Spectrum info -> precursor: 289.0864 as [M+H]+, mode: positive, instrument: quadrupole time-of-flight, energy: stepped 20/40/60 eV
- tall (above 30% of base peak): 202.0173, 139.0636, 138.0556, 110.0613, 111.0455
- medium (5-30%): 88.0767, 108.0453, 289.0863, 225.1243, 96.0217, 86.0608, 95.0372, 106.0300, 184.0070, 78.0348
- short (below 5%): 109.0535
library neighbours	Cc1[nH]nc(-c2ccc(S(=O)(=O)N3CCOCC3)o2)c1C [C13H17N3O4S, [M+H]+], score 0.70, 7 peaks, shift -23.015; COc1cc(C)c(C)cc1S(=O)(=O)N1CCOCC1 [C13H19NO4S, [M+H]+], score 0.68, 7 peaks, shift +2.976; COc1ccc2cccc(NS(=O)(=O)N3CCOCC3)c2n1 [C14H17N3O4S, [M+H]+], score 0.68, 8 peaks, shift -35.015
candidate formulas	C11H16N2O5S (+3.9 ppm), C9H19ClFN2O3P (-5.1 ppm), C13H13N4O2P (+5.2 ppm), C12H17FN2OS2 (+8.6 ppm); 48 CHNOPSFCl formulas within 10 ppm
formula	C11H16N2O5S
fragments	202.0173 C7H8NO4S+, 139.0636 C7H9NO2+, 138.0556 C7H8NO2+, 111.0455 C6H7O2+, 110.0613 C6H8NO+
smiles	COc1cc(O)cc(NS(=O)(=O)N2CCOCC2)c1
name	N-(3-hydroxy-5-methoxyphenyl)morpholine-4-sulfonamide
